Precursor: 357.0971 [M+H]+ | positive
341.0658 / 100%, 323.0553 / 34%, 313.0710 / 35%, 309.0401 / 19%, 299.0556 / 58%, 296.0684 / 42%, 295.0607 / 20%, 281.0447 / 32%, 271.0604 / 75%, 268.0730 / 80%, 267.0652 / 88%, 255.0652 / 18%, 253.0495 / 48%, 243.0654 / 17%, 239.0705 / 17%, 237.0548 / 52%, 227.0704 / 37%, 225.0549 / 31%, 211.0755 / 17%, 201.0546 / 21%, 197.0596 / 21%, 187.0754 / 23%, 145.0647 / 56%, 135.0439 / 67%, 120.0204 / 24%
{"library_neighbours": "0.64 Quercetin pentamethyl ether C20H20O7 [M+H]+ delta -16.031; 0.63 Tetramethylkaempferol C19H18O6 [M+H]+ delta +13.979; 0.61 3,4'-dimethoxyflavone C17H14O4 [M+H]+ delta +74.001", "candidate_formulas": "C19H16O7 (+0.6 ppm), C11H22FN4O2PS2 (-2.1 ppm), C13H17F4N2O3P (-4.1 ppm), C14H17ClF4N2O2 (-4.6 ppm); 59 CHNOPSFCl formulas within 5 ppm", "formula": "C19H16O7", "class": "Phenylpropanoids and polyketides > Flavonoids > O-methylated flavonoids", "smiles": "COc1ccc(-c2oc3cc4c(c(OC)c3c(=O)c2OC)OCO4)cc1", "instrument": "Orbitrap ID-X", "collision_energy": "NCE 60%"}
